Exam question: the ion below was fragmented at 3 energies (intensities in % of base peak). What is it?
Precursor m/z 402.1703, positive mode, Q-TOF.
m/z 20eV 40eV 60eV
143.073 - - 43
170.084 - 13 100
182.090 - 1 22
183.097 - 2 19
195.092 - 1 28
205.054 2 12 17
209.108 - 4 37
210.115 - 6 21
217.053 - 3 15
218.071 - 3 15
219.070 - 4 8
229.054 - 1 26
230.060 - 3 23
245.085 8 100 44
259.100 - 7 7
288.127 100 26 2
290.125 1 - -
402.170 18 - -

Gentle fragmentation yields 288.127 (C16H19ClN3+) as the main ion, while stronger fragmentation makes 170.084 (C11H10N2+) the main ion.
1. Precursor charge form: [M+H]+
2. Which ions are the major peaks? 288.127 C16H19ClN3+; 245.085 C14H14ClN2+; 229.054 C13H10ClN2+; 217.053 C12H10ClN2+; 209.108 C14H13N2+; 205.054 C11H10ClN2+; 195.092 C13H11N2+; 170.084 C11H10N2+
3. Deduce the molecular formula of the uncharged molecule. C20H24ClN5O2
4. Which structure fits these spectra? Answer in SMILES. o1nc(COC)nc1CN1Cc2cnn(-c3ccccc3Cl)c2CC(C)(C)C1
